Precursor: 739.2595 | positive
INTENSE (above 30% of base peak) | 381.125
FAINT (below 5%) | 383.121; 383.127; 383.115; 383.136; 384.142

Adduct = [2M+Na]+
Formula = C19H22N2O3S
Instrument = Bruker timsTOF Pro 2
Collision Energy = 20 eV
Ccs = 264.3
